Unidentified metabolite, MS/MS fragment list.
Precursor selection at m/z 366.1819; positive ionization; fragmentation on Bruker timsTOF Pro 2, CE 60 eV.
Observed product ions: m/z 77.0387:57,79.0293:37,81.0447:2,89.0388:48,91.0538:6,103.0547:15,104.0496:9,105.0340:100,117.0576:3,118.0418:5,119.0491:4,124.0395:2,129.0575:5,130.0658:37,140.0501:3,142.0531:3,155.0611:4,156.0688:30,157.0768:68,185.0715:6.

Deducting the [M+H]+ adduct from the precursor gives 366.1819 - 1.0073 = 365.1746 Da.
Mass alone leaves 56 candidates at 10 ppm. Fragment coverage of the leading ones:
C18H24FN3O4 -1.3 ppm, 98%
C21H23N3O3 +1.9 ppm, 97%
C14H20FN9O2 +6.1 ppm, 99%
Fragment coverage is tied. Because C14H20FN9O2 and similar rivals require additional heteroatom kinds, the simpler C21H23N3O3 is chosen (+1.9 ppm; RDBE 12).
Diagnostic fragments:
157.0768 C10H9N2+, loss of C11H15NO3
105.0340 C7H5O+, loss of C14H19N3O2; benzoyl
89.0388 C7H5+, loss of C14H19N3O3
79.0293 C4H3N2+, loss of C17H21NO3
77.0387 C6H5+, loss of C15H19N3O3; phenyl
Fragment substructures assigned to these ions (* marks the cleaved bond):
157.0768 *c1ccc(Cn2cccn2)cc1
105.0340 *C(=O)c1ccc(*)cc1
89.0388 *Cc1ccc(*)cc1
79.0293 *Cn1cccn1
Answer: C21H23N3O3, CCOc1ccc(OCC)c(NC(=O)c2ccc(Cn3cccn3)cc2)c1
